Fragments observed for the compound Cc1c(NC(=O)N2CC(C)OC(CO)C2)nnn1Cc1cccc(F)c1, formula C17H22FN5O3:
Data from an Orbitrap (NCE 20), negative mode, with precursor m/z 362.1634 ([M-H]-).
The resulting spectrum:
43.0185/10
59.0134/33
94.0658/13
100.0764/37
112.0764/18
130.0869/11
175.0673/15
177.0829/100
203.0621/40
231.0683/11
334.1570/79
362.1635/36
